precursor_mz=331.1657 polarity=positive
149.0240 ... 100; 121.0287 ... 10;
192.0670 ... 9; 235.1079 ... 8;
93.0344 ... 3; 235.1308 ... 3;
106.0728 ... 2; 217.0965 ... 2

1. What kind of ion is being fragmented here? [M+H]+
2. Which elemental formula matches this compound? C18H22N2O4
3. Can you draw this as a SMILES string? O=C(O)c1cccc(C(=O)N2CCN(C(=O)C3CCCC3)CC2)c1
4. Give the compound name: 3-(4-cyclopentanecarbonylpiperazine-1-carbonyl)benzoic acid
5. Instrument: Bruker timsTOF Pro 2
6. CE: 40 eV
7. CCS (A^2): 179.3
